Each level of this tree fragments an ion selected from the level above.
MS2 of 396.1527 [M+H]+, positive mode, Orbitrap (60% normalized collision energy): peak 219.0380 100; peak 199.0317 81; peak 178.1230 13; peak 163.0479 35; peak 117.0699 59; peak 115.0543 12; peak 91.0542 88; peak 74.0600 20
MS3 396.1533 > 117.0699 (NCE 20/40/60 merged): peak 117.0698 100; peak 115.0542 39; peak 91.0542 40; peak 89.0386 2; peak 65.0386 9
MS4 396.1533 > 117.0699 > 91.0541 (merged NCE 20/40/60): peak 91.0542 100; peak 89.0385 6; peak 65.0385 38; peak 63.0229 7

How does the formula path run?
C19H21F3N3O3+ -(C10H12F3N3O3)-> C9H9+ -(C2H2)-> C7H7+
{"formula": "C19H20F3N3O3", "smiles": "O=C(Nc1cccn(CC(F)(F)F)c1=O)N1CCOC(Cc2ccccc2)C1"}
